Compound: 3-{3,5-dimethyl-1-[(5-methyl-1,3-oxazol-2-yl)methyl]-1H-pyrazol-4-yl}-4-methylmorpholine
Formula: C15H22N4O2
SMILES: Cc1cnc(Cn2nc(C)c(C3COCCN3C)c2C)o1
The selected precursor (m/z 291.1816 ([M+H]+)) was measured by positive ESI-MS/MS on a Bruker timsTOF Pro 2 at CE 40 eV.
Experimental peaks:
96.045 (1.00) <C5H6NO+>
97.077 (0.02) <C5H9N2+>
100.076 (0.02) <C5H10NO+>
109.077 (0.06) <C6H9N2+>
123.093 (0.32) <C7H11N2+>
139.088 (0.15) <C7H11N2O+>
151.087 (0.02) <C8H11N2O+>
164.119 (0.11) <C9H14N3+>
218.130 (0.03) <C12H16N3O+>
234.124 (0.02) <C12H16N3O2+>
